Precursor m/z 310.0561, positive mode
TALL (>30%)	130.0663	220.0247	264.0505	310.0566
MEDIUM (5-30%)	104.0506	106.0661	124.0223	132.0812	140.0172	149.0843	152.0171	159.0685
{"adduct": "[M+H]+", "neutral_mass": "309.0482", "formula": "C11H13F2NO5S", "precursor_ion": "C11H14F2NO5S+", "fragments": "264.0505 C10H12F2NO3S+, 132.0812 C9H10N+", "smiles": "FC(F)S(=O)(=O)c1ccccc1NCC(C)(O)C(=O)O", "instrument": "Bruker timsTOF Pro 2", "collision_energy": "stepped 20/40/60 eV", "ccs": "158.8"}
